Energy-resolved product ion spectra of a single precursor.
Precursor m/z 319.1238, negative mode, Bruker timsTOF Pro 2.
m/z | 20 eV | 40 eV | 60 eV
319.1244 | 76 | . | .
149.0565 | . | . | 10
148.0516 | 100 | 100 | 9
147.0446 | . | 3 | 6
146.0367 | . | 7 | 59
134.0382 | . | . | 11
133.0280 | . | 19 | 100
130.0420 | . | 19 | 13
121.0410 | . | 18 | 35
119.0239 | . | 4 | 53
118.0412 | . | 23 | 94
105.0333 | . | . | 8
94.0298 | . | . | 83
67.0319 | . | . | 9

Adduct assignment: [M-H]-. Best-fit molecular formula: C15H20N4O2S. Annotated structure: CCSC1CCCC1NC(=O)c1cc(=O)[nH]c2ncn(C)c12.
